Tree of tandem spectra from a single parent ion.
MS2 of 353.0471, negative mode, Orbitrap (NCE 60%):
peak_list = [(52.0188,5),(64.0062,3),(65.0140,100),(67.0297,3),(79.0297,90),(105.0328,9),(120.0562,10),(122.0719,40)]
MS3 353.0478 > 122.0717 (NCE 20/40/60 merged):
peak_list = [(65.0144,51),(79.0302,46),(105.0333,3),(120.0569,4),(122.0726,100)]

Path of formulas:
C14H14ClN4O3S- -(C8H6ClNO3S)-> C6H8N3-
So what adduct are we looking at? [M-H]-. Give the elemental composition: C14H15ClN4O3S. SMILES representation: Cc1ccc(Cl)cc1NC(=O)c1cc2n(n1)CCN(C)S2(=O)=O.
